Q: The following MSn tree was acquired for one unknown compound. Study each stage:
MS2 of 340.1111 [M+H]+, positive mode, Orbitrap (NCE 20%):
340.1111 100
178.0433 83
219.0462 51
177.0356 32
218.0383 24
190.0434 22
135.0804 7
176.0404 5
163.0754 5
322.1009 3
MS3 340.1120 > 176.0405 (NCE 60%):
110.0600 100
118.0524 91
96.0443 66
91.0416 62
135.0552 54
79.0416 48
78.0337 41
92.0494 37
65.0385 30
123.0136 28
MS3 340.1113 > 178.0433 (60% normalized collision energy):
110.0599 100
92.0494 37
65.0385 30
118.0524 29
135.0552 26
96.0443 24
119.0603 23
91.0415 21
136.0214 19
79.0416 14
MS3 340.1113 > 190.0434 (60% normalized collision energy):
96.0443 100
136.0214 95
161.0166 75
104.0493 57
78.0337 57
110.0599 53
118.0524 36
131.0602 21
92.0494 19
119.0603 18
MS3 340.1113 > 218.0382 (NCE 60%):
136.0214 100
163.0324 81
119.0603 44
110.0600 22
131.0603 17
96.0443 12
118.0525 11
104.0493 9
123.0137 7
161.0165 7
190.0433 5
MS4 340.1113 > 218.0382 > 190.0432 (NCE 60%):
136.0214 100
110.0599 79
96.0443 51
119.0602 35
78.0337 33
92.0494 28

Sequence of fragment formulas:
C18H18N3O2S+ -(C10H10O2)-> C8H8N3S+
C18H18N3O2S+ -(C9H10O2)-> C9H8N3S+
C18H18N3O2S+ -(C8H10O)-> C10H8N3OS+ -(CO)-> C9H8N3S+
FORMULA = C18H17N3O2S
SMILES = O(CC(=O)Nc1ncc(-c2ccccn2)s1)c1ccc(C)cc1C
